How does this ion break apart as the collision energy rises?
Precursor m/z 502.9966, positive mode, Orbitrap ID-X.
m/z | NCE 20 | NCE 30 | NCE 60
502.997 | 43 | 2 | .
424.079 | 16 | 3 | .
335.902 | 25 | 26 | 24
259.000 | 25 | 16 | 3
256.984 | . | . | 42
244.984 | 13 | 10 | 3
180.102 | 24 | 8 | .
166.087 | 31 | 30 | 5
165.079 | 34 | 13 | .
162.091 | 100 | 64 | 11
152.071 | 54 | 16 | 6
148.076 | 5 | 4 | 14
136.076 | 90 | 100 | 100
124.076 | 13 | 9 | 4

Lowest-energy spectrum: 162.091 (C10H12NO+) on top. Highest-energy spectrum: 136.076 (C8H10NO+) on top.
{"adduct": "[M+H]+", "fragments": "424.079 C22H21BrN2O2+, 335.902 C13H8Br2N+, 259.000 C13H10BrN+, 256.984 C13H8BrN+, 244.984 C12H8BrN+, 180.102 C10H14NO2+, 166.087 C9H12NO2+, 165.079 C9H11NO2+", "formula": "C22H20Br2N2O2", "name": "P7C3-OMe", "smiles": "COc1cccc(NCC(O)Cn2c3ccc(Br)cc3c3cc(Br)ccc32)c1"}
